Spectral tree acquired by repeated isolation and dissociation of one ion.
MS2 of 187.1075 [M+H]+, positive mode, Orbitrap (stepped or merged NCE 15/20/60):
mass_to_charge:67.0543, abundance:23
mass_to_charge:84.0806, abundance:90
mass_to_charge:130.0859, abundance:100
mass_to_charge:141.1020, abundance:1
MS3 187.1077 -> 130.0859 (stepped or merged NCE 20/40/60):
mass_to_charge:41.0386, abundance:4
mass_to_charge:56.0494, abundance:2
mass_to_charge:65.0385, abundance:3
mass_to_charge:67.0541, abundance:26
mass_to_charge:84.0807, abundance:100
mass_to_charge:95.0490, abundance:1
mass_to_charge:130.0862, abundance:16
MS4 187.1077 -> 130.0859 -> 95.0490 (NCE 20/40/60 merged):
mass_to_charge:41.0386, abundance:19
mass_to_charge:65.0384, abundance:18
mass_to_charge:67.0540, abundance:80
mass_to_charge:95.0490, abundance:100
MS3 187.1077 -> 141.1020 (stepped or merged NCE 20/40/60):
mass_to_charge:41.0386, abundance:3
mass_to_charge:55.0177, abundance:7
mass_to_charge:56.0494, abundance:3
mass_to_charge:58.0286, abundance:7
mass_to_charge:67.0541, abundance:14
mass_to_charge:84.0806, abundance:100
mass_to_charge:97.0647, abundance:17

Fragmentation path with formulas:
C8H15N2O3+ -(C2H3NO)-> C6H12NO2+ -(H5NO)-> C6H7O+
C8H15N2O3+ -(CH2O2)-> C7H13N2O+
Formula: C8H14N2O3
Smiles: CNC(=O)NC1(C(=O)O)CCCC1
